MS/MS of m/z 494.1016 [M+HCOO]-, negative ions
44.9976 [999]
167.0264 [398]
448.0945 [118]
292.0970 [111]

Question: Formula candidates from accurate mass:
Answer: C25H20ClNO5 (+0.9 ppm), C14H18F2N7O6P (+2.2 ppm), C12H24FN5O8S2 (-3.6 ppm), C25H21FNO2PS (+4.3 ppm), C22H11F4N7 (+4.9 ppm); 150 CHNOPSFCl formulas within 5 ppm
Question: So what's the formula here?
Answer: C25H20ClNO5
Question: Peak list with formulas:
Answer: 448.0945 C25H19ClNO5-, 292.0970 C18H14NO3-, 167.0264 C9H8ClO-, 44.9976 CHO2-
Question: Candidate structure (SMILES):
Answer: CC(C(=O)c1ccc(Cl)cc1)C1(O)C(=O)N(Cc2ccc3c(c2)OCO3)c2ccccc21
Question: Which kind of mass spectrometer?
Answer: Orbitrap ID-X, MSn scans merged into one pseudo-MS2
Question: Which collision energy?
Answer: merged NCE 15/20/40/60
